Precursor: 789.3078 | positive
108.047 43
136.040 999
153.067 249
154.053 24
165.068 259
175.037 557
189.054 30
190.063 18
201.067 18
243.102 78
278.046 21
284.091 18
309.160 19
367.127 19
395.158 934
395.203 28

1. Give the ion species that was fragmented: [2M+H]+
2. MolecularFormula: C20H21F3N2O3
3. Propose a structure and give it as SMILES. O=C(c1ncoc1C1CC1)N1CCCC1(C)Cc1ccc(OC(F)(F)F)cc1
4. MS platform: Bruker timsTOF Pro 2
5. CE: 60 eV
6. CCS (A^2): 264.3
